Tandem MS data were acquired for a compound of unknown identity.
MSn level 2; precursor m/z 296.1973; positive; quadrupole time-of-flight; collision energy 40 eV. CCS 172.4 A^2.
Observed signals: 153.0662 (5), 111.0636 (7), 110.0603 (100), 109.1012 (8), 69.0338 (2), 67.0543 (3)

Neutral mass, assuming [M+H]+: 296.1973 - 1.0073 = 295.1900 Da.
Formula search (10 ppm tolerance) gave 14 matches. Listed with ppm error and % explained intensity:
C8H25N9OS -0.9 ppm, 14%
C15H25N3O3 +1.5 ppm, 94%
C13H27F2N3S +2.2 ppm, 16%
C13H22FN7 -6.9 ppm, 90%
C13H24F3N3O +9.7 ppm, 16%
Anyone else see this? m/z 153.0662 fits C7H9N2O2+ from C15H25N3O3 but nothing from C13H22FN7.
Assigned: C15H25N3O3; ppm error +1.5; rings + double bonds 5.
MS2 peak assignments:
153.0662 C7H9N2O2+, loss of C8H17NO
110.0603 C6H8NO+, loss of C9H18N2O2
109.1012 C8H13+, loss of C7H13N3O3
Putative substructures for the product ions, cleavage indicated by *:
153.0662 *C(=O)NCc1nc(C)c(C)o1
110.0603 *Cc1nc(C)c(C)o1
The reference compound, CC1(C)OC(C)(C)CC1NC(=O)NCc1nc(C)c(C)o1, has the formula C15H25N3O3.
